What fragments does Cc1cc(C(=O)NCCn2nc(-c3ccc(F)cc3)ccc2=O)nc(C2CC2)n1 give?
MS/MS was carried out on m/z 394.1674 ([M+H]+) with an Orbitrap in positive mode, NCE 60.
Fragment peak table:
strong (>30%): 133.0759 [C8H9N2+] 217.0774 [C12H10FN2O+] 204.1134 [C11H14N3O+] 160.0869 [C9H10N3+]
medium (5-30%): 68.0493 191.0615 [C10H8FN2O+] 189.0825 [C11H10FN2+] 149.1074
